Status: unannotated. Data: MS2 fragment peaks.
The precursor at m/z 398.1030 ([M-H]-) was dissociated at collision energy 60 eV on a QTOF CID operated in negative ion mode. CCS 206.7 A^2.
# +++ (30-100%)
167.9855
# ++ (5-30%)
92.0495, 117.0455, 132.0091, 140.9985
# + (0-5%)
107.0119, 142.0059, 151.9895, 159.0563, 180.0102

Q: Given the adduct [M-H]-, what is the neutral mass? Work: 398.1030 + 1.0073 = 399.1103 Da.
161 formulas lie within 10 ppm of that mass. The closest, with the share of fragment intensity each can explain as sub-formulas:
C14H15F2N7O5 0.0 ppm, 100%
C19H18ClN5O3 +1.2 ppm, 100%
C18H18N5O4P +1.6 ppm, 100%
On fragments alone C19H18ClN5O3 and C14H15F2N7O5 are a draw. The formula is C19H18ClN5O3 (+1.2 ppm, RDBE 13).
Product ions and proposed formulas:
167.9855 C7H3ClNO2-, loss of C12H14N4O
142.0059 C6H5ClNO-, loss of C13H12N4O2
132.0091 C7H2NO2-, loss of C12H15ClN4O
92.0495 C6H6N-, loss of C13H11ClN4O3
Cleavage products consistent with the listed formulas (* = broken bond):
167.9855 *Oc1ccc(Cl)cc1NC(*)=O
142.0059 *Nc1cc(Cl)ccc1O*
Formula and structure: C19H18ClN5O3; COc1ccc(Cl)cc1NC(=O)CN(C)C(=O)c1cnn(-c2ccccc2)n1
